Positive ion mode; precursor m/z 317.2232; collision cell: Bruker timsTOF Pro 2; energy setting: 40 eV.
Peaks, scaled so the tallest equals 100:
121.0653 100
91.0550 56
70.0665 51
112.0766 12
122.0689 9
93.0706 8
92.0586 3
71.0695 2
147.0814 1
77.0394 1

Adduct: [M+H]+
Neutral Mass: 316.2151
Formula: C19H28N2O2
Groups: lactam, methoxy, secondary amine, benzene ring
Smiles: COc1ccccc1C1(CNC2CCCNC(=O)C2)CCCC1
Name: 4-({[1-(2-methoxyphenyl)cyclopentyl]methyl}amino)azepan-2-one
